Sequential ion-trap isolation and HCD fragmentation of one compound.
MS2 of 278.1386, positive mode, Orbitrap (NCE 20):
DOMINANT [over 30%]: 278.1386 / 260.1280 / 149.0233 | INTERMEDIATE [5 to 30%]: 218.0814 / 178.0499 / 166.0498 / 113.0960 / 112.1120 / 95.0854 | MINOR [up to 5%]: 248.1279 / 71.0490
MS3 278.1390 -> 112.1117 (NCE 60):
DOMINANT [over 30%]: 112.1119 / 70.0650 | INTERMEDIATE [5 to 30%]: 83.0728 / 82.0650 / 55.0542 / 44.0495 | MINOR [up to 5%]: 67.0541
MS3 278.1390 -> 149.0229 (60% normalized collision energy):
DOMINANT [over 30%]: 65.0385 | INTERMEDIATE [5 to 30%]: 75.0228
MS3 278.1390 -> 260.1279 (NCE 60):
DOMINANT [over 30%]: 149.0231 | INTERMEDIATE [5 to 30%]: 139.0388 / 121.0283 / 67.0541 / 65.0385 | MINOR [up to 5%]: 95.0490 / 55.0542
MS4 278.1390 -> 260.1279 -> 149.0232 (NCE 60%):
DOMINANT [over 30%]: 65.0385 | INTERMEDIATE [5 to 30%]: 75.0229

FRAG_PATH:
C15H20NO4+ -(C8H6O4)-> C7H14N+
C15H20NO4+ -(C7H15NO)-> C8H5O3+
C15H20NO4+ -(H2O)-> C15H18NO3+ -(C7H13N)-> C8H5O3+
Adduct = [M+H]+
Formula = C15H19NO4
Smiles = O=C(O)c1ccc(C(=O)N2CCCC2CCCO)cc1
